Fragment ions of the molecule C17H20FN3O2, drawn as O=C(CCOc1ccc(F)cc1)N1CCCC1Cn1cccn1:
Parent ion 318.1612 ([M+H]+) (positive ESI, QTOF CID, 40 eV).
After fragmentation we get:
250.1243	29
152.1189	2
138.0918	100
125.0400	8
124.0761	3
111.1045	17
97.0450	3
96.0810	2
84.0807	52
83.0729	4
82.0649	2
69.0570	2
68.0496	2
